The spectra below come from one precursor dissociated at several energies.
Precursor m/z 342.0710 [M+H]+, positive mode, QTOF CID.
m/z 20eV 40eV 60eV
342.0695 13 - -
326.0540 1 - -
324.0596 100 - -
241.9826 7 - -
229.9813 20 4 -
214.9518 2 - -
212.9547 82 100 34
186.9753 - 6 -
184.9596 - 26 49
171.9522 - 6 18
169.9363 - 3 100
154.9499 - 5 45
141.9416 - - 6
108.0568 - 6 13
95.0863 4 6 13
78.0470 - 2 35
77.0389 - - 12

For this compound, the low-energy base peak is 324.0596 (C15H19BrNO2+) and the high-energy base peak is 169.9363 (C6H3BrO+).
Question: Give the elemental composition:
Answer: C15H20BrNO3
Question: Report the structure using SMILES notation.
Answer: COc1ccc(Br)c(C(=O)NCC2CCCCC2O)c1
Question: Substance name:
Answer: 2-bromo-N-{[(1R,2S)-2-hydroxycyclohexyl]methyl}-5-methoxybenzamide
